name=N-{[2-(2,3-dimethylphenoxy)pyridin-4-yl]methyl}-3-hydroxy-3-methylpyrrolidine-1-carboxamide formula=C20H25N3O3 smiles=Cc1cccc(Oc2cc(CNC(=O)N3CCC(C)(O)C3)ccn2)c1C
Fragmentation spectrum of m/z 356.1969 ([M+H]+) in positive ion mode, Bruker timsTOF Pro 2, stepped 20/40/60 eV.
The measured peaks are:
STRONG, 30-100%: m/z 255.1143,356.1987
MEDIUM, 5-30%: m/z 105.0707,213.1157
WEAK, 0-5%: m/z 77.0395,79.0551,84.0818,103.0551,151.0510
